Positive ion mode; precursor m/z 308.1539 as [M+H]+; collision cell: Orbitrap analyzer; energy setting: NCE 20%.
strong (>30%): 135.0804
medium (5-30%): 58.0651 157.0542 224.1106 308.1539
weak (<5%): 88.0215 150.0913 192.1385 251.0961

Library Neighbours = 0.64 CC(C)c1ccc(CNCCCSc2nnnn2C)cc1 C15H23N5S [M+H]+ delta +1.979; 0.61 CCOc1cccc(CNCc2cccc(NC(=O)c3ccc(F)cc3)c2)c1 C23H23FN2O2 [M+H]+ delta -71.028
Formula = C14H21N5OS
Smiles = n1nc(SCCCNCc2cccc(OCC)c2)n(C)n1
